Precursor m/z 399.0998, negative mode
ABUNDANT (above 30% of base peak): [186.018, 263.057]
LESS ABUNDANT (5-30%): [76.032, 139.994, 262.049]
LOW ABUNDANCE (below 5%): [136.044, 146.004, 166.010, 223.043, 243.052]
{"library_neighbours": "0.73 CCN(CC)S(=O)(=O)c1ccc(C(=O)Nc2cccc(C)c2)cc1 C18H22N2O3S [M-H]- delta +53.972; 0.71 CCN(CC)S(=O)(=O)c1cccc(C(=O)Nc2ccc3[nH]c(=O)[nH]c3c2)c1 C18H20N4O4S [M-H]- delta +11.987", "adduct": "[M-H]-", "formula": "C18H19F3N2O3S", "groups": "amide, sulfonamide, benzene ring, trifluoromethyl", "name": "4-(diethylsulfamoyl)-N-[3-(trifluoromethyl)phenyl]benzamide", "smiles": "S(=O)(=O)(c1ccc(C(=O)Nc2cccc(C(F)(F)F)c2)cc1)N(CC)CC", "instrument": "Bruker timsTOF Pro 2", "collision_energy": "60 eV", "ccs": "194.8"}
